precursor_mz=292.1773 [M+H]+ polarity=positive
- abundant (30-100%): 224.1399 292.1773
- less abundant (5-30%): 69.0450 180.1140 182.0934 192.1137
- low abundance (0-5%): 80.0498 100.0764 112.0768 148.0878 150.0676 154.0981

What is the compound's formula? C14H21N5O2. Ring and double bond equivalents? 7. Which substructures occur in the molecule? methoxy, tertiary amine, pyrrolidine, imidazole. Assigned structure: COC1CC(c2ncc[nH]2)N(Cc2nc(C(C)C)no2)C1. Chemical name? 5-{[(4R)-2-(1H-imidazol-2-yl)-4-methoxypyrrolidin-1-yl]methyl}-3-(propan-2-yl)-1,2,4-oxadiazole. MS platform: Bruker timsTOF Pro 2. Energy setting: 20 eV. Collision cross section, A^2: 168.5.
